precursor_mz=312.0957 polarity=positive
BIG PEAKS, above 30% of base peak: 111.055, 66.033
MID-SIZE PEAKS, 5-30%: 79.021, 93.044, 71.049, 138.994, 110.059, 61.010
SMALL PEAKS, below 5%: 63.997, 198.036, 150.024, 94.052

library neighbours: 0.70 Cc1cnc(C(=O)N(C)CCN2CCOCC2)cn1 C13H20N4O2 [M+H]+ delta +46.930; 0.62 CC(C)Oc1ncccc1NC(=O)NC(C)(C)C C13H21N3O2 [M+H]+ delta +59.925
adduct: [M+H]+
neutral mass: 311.0882
candidate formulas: C14H12F3N3O2 (+0.8 ppm), C12H23ClNO2PS (+2.8 ppm), C10H14N7O3P (-3.7 ppm); 27 CHNOPSFCl formulas within 5 ppm
formula: C14H12F3N3O2
precursor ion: C14H13F3N3O2+
fragments: 198.036 C9H6F2NO2+; 94.052 C5H6N2+; 93.044 C5H5N2+
groups: amide, methoxy, benzene ring, trifluoromethyl
smiles: COc1ccc(C(F)(F)F)cc1NC(=O)c1cncc(C)n1
instrument: Orbitrap ID-X
collision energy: NCE 60
